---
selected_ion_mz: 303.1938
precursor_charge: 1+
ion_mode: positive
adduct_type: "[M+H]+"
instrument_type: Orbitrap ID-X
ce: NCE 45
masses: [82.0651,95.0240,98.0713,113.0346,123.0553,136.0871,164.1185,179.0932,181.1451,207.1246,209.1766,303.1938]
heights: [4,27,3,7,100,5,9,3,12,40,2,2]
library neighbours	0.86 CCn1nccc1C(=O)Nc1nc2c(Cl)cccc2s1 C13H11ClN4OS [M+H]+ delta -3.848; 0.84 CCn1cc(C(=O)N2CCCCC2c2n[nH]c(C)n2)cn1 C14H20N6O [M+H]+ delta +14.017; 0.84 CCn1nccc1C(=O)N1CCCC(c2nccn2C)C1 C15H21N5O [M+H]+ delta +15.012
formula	C15H22N6O
fragments	207.1246 C10H15N4O+; 123.0553 C6H7N2O+; 95.0240 C4H3N2O+
rdbe	8
smiles	CCn1cnnc1C1CCN(C(=O)c2ccnn2CC)CC1
name	1-(1-ETHYL-1H-PYRAZOLE-5-CARBONYL)-4-(4-ETHYL-4H-1,2,4-TRIAZOL-3-YL)PIPERIDINE
